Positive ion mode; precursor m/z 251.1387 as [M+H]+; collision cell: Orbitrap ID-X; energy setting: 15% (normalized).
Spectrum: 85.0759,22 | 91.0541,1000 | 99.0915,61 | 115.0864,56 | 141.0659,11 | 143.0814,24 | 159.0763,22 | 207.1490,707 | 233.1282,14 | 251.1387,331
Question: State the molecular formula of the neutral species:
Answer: C13H18N2O3
Question: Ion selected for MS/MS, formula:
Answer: C13H19N2O3+
Question: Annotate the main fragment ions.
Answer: 207.1490 C12H19N2O+, 115.0864 C5H11N2O+, 99.0915 C5H11N2+, 91.0541 C7H7+
Question: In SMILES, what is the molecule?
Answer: N1(C(=O)OCc2ccccc2)CCNCC1CO
